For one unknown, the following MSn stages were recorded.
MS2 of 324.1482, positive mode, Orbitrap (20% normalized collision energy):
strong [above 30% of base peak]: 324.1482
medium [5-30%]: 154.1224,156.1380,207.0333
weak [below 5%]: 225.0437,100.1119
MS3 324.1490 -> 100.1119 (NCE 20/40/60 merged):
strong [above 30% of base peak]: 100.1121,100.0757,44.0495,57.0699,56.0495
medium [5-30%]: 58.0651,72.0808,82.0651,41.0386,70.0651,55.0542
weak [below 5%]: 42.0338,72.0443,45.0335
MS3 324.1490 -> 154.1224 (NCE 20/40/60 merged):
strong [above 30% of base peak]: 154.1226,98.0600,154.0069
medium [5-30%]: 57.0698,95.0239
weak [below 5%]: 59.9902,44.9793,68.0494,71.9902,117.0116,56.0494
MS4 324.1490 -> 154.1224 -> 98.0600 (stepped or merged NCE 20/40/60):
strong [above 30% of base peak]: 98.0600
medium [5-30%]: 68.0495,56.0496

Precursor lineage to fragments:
C14H22N5O2S+ -(C8H8N4O2S)-> C6H14N+
C14H22N5O2S+ -(C5H6N4OS)-> C9H16NO+ -(C4H8)-> C5H8NO+
Adduct: [M+H]+
Formula: C14H21N5O2S
Smiles: CC(C)CN1CCOC(CNc2nnc(-c3ccon3)s2)C1
Name: N-{[4-(2-methylpropyl)morpholin-2-yl]methyl}-5-(1,2-oxazol-3-yl)-1,3,4-thiadiazol-2-amine
